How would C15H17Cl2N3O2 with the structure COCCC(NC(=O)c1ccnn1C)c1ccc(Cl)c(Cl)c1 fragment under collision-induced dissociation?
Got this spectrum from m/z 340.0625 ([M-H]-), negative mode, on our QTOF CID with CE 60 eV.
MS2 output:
mz,intensity,formula
81.046,999,C4H5N2-
197.028,456,
184.014,309,
144.964,251,
183.017,177,
190.009,155,
196.016,91,
198.959,91,C8H3Cl2NO-
80.964,65,
183.010,52,
CCS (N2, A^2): 181.4
